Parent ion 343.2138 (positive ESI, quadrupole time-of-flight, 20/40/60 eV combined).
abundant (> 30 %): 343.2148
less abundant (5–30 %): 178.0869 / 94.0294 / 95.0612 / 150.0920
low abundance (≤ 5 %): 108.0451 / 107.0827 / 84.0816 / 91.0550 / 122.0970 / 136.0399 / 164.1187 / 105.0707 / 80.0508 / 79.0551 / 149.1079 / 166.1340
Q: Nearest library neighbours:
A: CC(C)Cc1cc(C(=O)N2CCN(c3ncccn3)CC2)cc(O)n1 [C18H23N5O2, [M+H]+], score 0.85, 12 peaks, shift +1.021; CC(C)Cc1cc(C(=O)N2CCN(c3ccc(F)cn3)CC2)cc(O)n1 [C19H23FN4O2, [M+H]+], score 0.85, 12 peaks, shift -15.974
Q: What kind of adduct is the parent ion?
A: [M+H]+
Q: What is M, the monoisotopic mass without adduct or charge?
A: 342.2056
Q: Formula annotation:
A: C19H26N4O2
Q: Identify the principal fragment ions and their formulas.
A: 178.0869 C10H12NO2+; 150.0920 C9H12NO+; 108.0451 C6H6NO+; 95.0612 C5H7N2+; 94.0294 C5H4NO+
Q: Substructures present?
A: amide, pyridine, pyrrolidine, pyrazole
Q: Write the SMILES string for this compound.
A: CC(C)Cc1cc(C(=O)N2CCC(Cc3cnn(C)c3)C2)cc(O)n1
